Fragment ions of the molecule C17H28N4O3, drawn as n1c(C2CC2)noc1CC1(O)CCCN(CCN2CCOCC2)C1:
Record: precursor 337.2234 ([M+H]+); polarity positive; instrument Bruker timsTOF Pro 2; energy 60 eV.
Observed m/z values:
Intense	126.092 114.092
Moderate	140.108 122.097 122.061 108.081 98.097 96.081 94.065 84.082 70.066
Faint	150.093 124.112 98.060 86.097 80.050 79.055 77.039
